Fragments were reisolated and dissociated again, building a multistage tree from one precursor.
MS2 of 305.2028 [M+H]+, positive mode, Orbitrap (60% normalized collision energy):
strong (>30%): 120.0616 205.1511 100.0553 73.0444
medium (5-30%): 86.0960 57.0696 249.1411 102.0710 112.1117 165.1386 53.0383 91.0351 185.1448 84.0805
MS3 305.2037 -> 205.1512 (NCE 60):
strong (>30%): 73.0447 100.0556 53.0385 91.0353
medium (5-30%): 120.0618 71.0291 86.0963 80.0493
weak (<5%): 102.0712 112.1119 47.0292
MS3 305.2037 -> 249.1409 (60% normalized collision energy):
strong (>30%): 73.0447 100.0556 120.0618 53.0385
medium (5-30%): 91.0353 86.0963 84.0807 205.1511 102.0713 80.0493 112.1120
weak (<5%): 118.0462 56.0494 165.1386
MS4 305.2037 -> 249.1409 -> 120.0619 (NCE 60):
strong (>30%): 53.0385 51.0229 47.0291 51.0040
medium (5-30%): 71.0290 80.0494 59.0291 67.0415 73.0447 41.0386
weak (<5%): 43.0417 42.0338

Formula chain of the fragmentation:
C15H27F2N2O2+ -(C5H8O2)-> C10H19F2N2+
C15H27F2N2O2+ -(C4H8)-> C11H19F2N2O2+ -(C6H11NO2)-> C5H8F2N+
FORMULA	C15H26F2N2O2
SMILES	CC(C)(C)OC(=O)N1CCC(N2CCCCC2)C(F)(F)C1
